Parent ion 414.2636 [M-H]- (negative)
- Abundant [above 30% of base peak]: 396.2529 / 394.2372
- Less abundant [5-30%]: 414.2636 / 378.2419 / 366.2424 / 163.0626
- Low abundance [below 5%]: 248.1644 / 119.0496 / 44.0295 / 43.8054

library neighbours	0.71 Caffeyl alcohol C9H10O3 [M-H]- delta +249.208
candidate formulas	C23H36F3NO2 (+2.6 ppm), C21H33N7O2 (+3.1 ppm), C25H37NO4 (-3.3 ppm), C17H38FN3O7 (+3.6 ppm); 19 CHNOPSFCl formulas within 5 ppm
formula	C25H37NO4
fragments	396.2529 C25H34NO3-; 378.2419 C25H32NO2-; 366.2424 C24H32NO2-; 163.0626 C9H9NO2-
neutral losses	H2O (water) to 396.2529, H4O2 (two waters) to 378.2419
class	Benzenoids > Benzene and substituted derivatives > Benzyl alcohols
smiles	C(CCOCCCCCCNCC(O)c1ccc(O)c(CO)c1)Cc1ccccc1
name	salmeterol
instrument	Orbitrap ID-X
collision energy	NCE 30
